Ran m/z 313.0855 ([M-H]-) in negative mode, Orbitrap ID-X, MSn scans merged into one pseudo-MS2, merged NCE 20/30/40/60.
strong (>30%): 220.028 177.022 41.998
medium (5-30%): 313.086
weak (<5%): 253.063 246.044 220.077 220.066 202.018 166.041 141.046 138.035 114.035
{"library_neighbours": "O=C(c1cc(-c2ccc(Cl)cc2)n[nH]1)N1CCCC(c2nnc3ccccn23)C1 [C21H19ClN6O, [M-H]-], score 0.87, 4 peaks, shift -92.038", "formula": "C16H15ClN4O", "diagnostic_ions": "41.998 = cyanate", "smiles": "CC(NC(=O)c1cn[nH]c1-c1cccc(Cl)c1)c1ccc[nH]1"}
